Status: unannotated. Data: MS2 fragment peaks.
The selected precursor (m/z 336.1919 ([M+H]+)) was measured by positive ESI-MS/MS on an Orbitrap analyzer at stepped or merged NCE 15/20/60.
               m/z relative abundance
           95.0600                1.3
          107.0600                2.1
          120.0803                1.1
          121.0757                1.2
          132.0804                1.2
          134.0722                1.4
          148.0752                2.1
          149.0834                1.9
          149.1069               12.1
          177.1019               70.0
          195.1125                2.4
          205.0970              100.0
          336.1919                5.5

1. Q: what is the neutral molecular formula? C17H25N3O4
2. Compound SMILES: CC(C)CC(NC(=O)Cn1nc2c(cc1=O)CCCCC2)C(=O)O
